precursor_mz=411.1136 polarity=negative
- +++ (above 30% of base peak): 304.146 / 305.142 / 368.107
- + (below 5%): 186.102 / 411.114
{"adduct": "[M-H]-", "candidate_formulas": "C11H19F6N6O2P (-0.6 ppm), C20H20N4O4S (+0.9 ppm), C22H27Cl2FS (+3.4 ppm); 206 CHNOPSFCl formulas within 10 ppm", "formula": "C20H20N4O4S", "smiles": "Cc1cc(C)n(-c2cccc(NC(=O)c3ccc(S(=O)(=O)CC(N)=O)cc3)c2)n1", "instrument": "Bruker timsTOF Pro 2", "collision_energy": "20 eV", "ccs": "224.7"}
